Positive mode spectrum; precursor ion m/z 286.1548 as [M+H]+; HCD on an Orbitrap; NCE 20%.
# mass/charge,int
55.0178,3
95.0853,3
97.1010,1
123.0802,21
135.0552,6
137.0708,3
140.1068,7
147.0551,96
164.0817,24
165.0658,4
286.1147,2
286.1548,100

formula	C16H19N3O2
fragments	164.0817 C8H10N3O+, 147.0551 C8H7N2O+, 123.0802 C8H11O+
smiles	Nc1noc2cc(CNC(=O)C3CC34CCCC4)ccc12
